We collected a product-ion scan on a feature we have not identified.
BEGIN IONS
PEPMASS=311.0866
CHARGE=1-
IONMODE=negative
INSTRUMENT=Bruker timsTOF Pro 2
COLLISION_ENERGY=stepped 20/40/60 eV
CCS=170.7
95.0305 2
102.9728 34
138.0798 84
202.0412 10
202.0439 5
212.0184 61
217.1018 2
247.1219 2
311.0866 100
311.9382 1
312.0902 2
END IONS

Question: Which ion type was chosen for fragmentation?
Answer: [M-H]-
Question: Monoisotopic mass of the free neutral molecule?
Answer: 312.0944
Question: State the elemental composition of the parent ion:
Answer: C14H16FN2O3S-
Question: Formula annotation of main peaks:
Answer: 202.0412 C7H10N2O3S-; 138.0798 C7H10N2O-
Question: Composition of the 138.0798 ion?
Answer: C7H10N2O-
Question: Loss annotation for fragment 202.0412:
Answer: C7H6F
Question: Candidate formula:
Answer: C14H17FN2O3S
Question: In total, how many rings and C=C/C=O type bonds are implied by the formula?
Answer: 7
Question: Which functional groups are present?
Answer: benzene ring; aryl fluoride
Question: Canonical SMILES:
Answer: CC(C)(C)c1nnc(CS(=O)(=O)Cc2ccc(F)cc2)o1
